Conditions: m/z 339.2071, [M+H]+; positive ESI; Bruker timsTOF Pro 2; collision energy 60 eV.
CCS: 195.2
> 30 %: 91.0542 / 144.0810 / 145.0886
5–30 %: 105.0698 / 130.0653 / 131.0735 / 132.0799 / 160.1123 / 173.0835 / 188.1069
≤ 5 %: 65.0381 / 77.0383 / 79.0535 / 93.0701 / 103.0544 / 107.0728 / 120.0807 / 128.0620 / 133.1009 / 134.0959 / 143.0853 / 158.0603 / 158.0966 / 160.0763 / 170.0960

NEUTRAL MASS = 338.1994
PRECURSOR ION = C21H27N2O2+
FORMULA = C21H26N2O2
GROUPS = amide, tertiary amine, benzene ring, morpholine
SMILES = N(C(=O)CC1CN(Cc2ccccc2)CCO1)c1cc(C)cc(C)c1
